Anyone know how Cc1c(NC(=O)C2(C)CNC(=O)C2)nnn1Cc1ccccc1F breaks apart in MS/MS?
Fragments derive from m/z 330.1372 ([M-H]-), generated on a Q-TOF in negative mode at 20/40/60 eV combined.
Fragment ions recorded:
S, > 30 %	302.1310 / 330.1368 / 116.0500 / 130.0659 / 149.0715
M, 5–30 %	259.1261 / 96.0457 / 204.0700 / 282.1251 / 185.0718 / 206.0933 / 112.0396 / 157.0771 / 95.0299 / 108.0457 / 184.0636
